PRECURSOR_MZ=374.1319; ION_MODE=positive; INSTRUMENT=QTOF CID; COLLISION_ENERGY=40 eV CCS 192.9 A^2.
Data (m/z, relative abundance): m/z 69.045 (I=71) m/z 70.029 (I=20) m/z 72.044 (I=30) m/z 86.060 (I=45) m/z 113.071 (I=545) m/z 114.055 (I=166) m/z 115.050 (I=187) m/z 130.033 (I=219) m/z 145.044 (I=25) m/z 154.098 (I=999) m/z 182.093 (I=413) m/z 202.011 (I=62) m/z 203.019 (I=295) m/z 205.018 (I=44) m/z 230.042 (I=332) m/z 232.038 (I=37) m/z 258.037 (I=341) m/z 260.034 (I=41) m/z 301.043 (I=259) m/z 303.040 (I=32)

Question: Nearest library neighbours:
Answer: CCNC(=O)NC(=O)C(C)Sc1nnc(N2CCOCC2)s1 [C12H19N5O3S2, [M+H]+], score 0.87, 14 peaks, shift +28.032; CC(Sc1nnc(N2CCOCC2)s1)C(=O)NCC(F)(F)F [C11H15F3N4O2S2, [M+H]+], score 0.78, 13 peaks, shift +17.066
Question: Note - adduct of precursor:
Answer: [M+H]+
Question: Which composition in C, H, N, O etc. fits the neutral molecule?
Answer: C14H23N5O3S2
Question: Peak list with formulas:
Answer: 301.043 C10H13N4O3S2+, 258.037 C9H12N3O2S2+, 230.042 C8H12N3OS2+, 202.011 C6H8N3OS2+, 115.050 C4H7N2O2+, 114.055 C5H8NO2+, 113.071 C5H9N2O+, 69.045 C3H5N2+
Question: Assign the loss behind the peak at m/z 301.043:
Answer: C4H11N
Question: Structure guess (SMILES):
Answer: C(=O)(NC(=O)NC(C)(C)C)C(C)Sc1nnc(N2CCOCC2)s1
